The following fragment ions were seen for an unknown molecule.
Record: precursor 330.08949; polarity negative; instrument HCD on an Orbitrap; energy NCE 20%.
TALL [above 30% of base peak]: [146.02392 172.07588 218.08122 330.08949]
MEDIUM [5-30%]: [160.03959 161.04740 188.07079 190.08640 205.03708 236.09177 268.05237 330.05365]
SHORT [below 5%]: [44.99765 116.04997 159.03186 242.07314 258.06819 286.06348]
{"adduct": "[M-H]-", "precursor_ion": "C18H17ClNO3-", "formula": "C18H18ClNO3", "rdbe": "10", "smiles": "CCC(CO)NC(=O)c1ccccc1C(=O)c1ccc(Cl)cc1"}
